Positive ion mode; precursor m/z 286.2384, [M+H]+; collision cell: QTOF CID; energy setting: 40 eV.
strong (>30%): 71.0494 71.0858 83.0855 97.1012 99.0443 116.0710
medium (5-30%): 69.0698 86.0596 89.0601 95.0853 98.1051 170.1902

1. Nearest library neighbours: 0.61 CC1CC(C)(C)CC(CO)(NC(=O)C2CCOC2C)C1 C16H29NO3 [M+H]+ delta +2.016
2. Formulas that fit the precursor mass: C16H31NO3 (+2.6 ppm), C14H28FN5 (-6.1 ppm)
3. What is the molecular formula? C16H31NO3
4. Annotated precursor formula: C16H32NO3+
5. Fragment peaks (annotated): 97.1012 C7H13+; 83.0855 C6H11+; 71.0494 C4H7O+
6. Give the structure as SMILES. CCC(C)(C)C1CCC(NC(=O)C(C)(CO)CO)CC1
